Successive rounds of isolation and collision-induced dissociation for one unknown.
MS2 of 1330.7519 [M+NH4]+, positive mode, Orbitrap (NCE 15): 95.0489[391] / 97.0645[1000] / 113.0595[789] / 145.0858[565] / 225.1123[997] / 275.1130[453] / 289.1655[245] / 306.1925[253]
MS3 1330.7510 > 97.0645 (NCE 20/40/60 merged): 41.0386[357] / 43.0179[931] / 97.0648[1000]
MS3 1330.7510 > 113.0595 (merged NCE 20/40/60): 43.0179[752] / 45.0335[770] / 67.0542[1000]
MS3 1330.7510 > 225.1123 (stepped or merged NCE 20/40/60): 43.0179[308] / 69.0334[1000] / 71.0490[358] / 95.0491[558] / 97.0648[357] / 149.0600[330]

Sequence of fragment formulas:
C67H112NO25+ -(C61H103NO24)-> C6H9O+
C67H112NO25+ -(C61H103NO23)-> C6H9O2+
{"formula": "C67H108O25", "smiles": "CC=C(C)C(=O)OC1CC2C(CC=C3CC(OC4CC(OC)C(OC5CC(OC)C(OC6CC(OC)C(OC7CC(OC)C(OC8CC(OC)C(OC9OC(CO)C(O)C(O)C9O)C(C)O8)C(C)O7)C(C)O6)C(C)O5)C(C)O4)CCC32C)C2(O)CCC(C(C)=O)C12C"}
